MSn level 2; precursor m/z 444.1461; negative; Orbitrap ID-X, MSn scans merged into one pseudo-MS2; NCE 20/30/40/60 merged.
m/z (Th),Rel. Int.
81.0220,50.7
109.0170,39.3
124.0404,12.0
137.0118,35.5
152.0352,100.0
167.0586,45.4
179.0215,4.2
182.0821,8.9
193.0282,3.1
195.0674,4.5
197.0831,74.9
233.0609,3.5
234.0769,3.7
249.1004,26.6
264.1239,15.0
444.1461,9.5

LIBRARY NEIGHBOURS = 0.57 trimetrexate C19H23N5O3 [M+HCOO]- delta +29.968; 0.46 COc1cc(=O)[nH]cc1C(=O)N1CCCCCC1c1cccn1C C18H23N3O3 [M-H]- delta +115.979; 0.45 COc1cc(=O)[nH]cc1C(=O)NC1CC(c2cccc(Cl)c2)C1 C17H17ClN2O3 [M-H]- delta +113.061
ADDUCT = [M-H]-
FORMULA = C21H24ClN5O4
FRAGMENTS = 264.1239 C14H18NO4-, 234.0769 C12H12NO4-, 197.0831 C11H9N4-, 193.0282 C8H6ClN4-, 182.0821 C9H12NO3-
SMILES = COc1cc(NC(=O)C2CCCN(c3nnc4ccc(Cl)cn34)C2)cc(OC)c1OC
NAME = 1-{6-CHLORO-[1,2,4]TRIAZOLO[4,3-A]PYRIDIN-3-YL}-N-(3,4,5-TRIMETHOXYPHENYL)PIPERIDINE-3-CARBOXAMIDE
